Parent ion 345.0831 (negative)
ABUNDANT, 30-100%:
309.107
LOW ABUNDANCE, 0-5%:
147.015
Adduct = [M+Cl]-
Neutral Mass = 310.1140
Formula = C18H18N2OS
Smiles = Cc1cc(C)cc(NC(=O)CSc2c[nH]c3ccccc23)c1
Instrument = Orbitrap ID-X
Collision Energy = NCE 15
